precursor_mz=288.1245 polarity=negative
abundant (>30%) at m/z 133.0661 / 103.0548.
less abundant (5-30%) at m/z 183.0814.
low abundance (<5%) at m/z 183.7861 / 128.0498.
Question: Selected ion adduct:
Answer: [M-H]-
Question: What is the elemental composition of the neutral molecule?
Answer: C16H19NO4
Question: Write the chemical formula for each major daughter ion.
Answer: 183.0814 C13H11O-, 133.0661 C9H9O-, 128.0498 C9H6N-, 103.0548 C8H7-
Question: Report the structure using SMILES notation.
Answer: O=C(O)C1CCCN(C(=O)c2ccc3c(c2)CCOC3)C1
Question: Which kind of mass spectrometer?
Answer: Bruker timsTOF Pro 2
Question: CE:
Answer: 60 eV
Question: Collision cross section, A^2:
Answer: 171.6
